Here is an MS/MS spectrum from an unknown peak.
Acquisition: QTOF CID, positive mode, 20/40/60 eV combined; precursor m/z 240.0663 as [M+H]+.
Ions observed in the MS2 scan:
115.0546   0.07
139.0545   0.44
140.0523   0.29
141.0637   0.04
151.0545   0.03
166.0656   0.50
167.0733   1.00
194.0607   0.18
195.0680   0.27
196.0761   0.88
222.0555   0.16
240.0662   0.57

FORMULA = C14H9NO3
GROUPS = carboxylic acid; benzene ring
SMILES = c1ccccc1-c1onc2ccc(C(=O)O)cc12
